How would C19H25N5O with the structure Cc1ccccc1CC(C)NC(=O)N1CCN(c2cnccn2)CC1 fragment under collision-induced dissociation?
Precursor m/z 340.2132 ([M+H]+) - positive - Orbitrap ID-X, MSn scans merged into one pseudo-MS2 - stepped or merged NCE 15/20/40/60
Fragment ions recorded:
165.1135: 0.96 <C8H13N4+>
148.0868: 0.04 <C8H10N3+>
122.0712: 1.00 <C6H8N3+>
105.0695: 0.03 <C8H9+>
97.0396: 0.14 <C4H5N2O+>
95.0603: 0.23 <C5H7N2+>
79.0290: 0.12 <C4H3N2+>
70.0650: 0.03 <C4H8N+>
69.0447: 0.04 <C3H5N2+>
68.0494: 0.04 <C4H6N+>
52.0182: 0.26 <C3H2N+>
44.0495: 0.18 <C2H6N+>
42.0339: 0.02 <C2H4N+>
